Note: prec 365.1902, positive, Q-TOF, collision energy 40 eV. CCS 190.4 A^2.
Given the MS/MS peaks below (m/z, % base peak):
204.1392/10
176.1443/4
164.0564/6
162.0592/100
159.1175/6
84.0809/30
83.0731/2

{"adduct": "[M+H]+", "formula": "C19H28N2O3S", "diagnostic_ions": "84.0809 = tetrahydropyridinium (piperidine type)", "smiles": "Cc1cc(C)cc(C2CCN(C(=O)C3CCCCN3S(C)(=O)=O)C2)c1", "name": "2-[3-(3,5-dimethylphenyl)pyrrolidine-1-carbonyl]-1-methanesulfonylpiperidine"}
